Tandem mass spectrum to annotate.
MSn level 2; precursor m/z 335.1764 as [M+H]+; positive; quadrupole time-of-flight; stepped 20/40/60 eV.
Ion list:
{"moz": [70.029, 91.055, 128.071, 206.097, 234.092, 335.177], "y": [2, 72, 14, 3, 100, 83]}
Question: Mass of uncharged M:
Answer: 334.1681
Question: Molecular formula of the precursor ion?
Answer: C21H23N2O2+
Question: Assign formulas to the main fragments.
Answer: 234.092 C16H12NO+, 128.071 C6H10NO2+, 91.055 C7H7+
Question: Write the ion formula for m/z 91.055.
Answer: C7H7+
Question: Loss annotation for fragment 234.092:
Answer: C5H11NO
Question: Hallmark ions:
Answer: 91.055 = benzyl/tropylium
Question: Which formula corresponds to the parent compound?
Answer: C21H22N2O2
Question: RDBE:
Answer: 12
Question: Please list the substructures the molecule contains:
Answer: amide; benzene ring; indole; morpholine
Question: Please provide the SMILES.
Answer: CC1CN(C(=O)c2cn(Cc3ccccc3)c3ccccc23)CCO1
